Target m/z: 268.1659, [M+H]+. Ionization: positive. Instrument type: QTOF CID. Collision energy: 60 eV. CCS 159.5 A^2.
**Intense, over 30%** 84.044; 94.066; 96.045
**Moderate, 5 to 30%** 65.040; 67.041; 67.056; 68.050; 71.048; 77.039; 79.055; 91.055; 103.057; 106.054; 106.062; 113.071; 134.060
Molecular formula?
C13H21N3O3
Name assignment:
3-[(5-methyl-1,2-oxazol-3-yl)methyl]-1-[1-(oxan-2-yl)ethyl]urea
Output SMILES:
Cc1cc(CNC(=O)NC(C)C2CCCCO2)no1
